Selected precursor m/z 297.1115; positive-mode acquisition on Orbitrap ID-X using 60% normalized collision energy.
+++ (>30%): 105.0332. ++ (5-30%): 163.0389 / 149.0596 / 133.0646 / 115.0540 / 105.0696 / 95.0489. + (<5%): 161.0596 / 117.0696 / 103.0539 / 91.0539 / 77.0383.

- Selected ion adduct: [M+H]+
- Formula: C18H16O4
- Identity: Dalosirvat
- Structure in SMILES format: O=C(CCC(=O)c1ccc2c(c1)OCCO2)c1ccccc1
